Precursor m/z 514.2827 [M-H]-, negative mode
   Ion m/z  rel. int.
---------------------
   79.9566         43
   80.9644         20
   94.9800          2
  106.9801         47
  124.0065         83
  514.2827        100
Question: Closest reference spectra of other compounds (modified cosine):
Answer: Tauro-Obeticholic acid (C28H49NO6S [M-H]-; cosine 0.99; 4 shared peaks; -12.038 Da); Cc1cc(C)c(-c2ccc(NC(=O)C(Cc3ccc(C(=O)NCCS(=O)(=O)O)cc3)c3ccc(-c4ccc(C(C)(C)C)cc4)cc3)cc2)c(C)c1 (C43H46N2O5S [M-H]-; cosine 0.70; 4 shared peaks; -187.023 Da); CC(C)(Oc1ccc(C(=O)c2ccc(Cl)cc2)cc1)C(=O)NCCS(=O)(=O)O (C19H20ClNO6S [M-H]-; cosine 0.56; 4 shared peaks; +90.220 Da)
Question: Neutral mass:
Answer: 515.2917
Question: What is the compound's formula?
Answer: C26H45NO7S
Question: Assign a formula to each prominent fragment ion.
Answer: 124.0065 C2H6NO3S-, 106.9801 C2H3O3S-, 80.9644 HO3S-, 79.9566 O3S-
Question: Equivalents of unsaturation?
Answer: 5
Question: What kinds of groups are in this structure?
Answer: amide; alcohol; sulfonic acid; steroid-type tetracycle
Question: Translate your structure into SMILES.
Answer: CC(CCC(=O)NCCS(=O)(=O)O)C1CCC2C3C(O)CC4CC(O)CCC4(C)C3CC(O)C12C
Question: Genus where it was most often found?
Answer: Homo
Question: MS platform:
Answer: Orbitrap ID-X
Question: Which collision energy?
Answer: NCE 60%
